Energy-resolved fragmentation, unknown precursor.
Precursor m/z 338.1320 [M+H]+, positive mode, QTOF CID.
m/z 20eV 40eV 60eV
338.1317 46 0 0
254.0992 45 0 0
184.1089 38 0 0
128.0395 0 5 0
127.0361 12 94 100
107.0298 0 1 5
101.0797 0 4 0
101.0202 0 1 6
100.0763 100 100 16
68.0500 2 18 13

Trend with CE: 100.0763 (C5H10NO+) dominant early, 127.0361 (C7H5F2+) dominant late.
1. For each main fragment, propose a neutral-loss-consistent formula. 254.0992 C13H14F2NO2+; 127.0361 C7H5F2+; 100.0763 C5H10NO+; 68.0500 C4H6N+
2. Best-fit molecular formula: C16H17F2N3O3
3. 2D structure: COC1CC(c2nc(C)no2)N(C(=O)Cc2cc(F)ccc2F)C1
